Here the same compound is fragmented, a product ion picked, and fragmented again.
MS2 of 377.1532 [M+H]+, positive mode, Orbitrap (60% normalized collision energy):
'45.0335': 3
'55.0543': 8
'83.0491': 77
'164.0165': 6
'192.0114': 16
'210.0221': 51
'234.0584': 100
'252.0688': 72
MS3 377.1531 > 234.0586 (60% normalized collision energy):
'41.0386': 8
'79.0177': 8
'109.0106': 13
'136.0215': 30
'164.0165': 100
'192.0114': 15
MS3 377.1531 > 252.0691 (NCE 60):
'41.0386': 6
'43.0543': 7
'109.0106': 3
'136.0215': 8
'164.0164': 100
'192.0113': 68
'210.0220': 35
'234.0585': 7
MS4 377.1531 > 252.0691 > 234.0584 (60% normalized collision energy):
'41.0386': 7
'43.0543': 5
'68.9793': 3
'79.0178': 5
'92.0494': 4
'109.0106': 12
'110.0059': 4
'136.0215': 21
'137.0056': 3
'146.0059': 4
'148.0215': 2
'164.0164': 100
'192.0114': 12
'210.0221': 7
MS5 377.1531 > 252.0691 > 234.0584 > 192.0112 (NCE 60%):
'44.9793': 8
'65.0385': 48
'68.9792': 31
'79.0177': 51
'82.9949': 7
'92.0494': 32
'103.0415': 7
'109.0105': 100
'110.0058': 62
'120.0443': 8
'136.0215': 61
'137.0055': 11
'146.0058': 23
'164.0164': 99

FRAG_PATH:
C19H25N2O4S+ -(C7H13NO2)-> C12H12NO2S+
FORMULA: C19H24N2O4S
NAME: 3-{1,4-DIOXA-8-AZASPIRO[4.5]DECANE-8-CARBONYL}-2-METHYL-5-PROPYL-4H,5H-THIENO[3,2-C]PYRIDIN-4-ONE
SMILES: CCCn1ccc2sc(C)c(C(=O)N3CCC4(CC3)OCCO4)c2c1=O
